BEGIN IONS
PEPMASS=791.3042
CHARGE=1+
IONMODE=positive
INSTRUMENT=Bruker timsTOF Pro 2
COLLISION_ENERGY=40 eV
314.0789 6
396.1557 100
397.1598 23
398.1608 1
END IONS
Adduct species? [2M+H]+
Identify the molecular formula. C21H21N3O5
Rings/DBs: 13
Annotated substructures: amide; imide; benzene ring; pyrrolidine
Output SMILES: O=C1NC(=O)C2CN(C(=O)c3ccc4c(c3)C(=O)N(C3CCCCC3)C4=O)CC12
